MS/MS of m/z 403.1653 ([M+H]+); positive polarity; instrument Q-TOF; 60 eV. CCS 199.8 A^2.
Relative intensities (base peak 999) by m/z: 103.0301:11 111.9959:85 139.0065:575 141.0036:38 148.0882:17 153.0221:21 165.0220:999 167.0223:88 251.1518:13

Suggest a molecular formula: C19H23ClN6O2. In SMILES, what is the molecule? c1cc(Cl)cn2cc(CN3CCCC(c4n[nH]cc4NC(=O)COC)C3)nc12.
